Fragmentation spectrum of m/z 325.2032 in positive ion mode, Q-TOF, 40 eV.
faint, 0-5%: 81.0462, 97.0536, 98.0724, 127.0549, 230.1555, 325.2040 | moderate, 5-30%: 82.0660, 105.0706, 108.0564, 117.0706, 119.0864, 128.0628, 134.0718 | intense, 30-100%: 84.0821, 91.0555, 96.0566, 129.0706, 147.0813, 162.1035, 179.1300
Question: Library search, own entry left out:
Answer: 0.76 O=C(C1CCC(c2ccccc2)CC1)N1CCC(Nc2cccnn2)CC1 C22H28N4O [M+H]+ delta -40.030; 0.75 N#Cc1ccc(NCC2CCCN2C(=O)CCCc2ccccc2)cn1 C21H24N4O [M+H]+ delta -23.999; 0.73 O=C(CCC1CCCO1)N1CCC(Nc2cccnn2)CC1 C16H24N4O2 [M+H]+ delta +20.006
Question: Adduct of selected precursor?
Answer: [M+H]+
Question: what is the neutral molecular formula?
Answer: C19H24N4O
Question: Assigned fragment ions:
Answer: 96.0566 C4H6N3+, 91.0555 C7H7+, 84.0821 C5H10N+
Question: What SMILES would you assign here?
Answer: O=C(CCCc1ccccc1)N1CCC(Nc2cccnn2)CC1
